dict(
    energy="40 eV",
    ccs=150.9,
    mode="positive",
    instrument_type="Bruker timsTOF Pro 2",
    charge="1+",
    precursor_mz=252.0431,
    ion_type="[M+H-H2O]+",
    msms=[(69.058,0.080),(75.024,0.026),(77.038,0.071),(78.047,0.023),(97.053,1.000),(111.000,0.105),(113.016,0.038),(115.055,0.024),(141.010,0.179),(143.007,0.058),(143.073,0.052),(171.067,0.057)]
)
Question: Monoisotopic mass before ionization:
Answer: 269.0455
Question: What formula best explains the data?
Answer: C12H12ClNO4
Question: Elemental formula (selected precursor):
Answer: C12H11ClNO3+
Question: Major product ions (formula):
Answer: 141.010 C7H6ClO+, 111.000 C6H4Cl+, 97.053 C5H7NO+
Question: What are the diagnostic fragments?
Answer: 77.038 = phenyl
Question: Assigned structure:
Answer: O=C(COc1ccccc1Cl)NC1(C(=O)O)CC1
Question: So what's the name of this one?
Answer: 1-[2-(2-chlorophenoxy)acetamido]cyclopropane-1-carboxylic acid
